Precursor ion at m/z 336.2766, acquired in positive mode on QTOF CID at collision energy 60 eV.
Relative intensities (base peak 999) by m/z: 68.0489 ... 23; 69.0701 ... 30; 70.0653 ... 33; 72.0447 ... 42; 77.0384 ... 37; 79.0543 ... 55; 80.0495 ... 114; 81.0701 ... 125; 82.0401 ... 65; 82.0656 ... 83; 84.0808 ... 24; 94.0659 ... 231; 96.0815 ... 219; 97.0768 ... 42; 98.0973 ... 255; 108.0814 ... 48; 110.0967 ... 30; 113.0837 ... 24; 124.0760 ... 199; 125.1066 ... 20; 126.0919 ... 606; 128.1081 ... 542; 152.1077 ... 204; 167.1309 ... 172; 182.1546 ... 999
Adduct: [M+H]+
Neutral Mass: 335.2685
Precursor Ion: C18H34N5O+
Fragments: 182.1546 C11H20NO+; 128.1081 C7H14NO+; 126.0919 C7H12NO+
Formula: C18H33N5O
Rdbe: 5
Groups: amide, tertiary amine, piperazine
Smiles: n1nn(C(C)(C)C)cc1CN1CCN(C(=O)C(C)(C)C)CC1(C)C
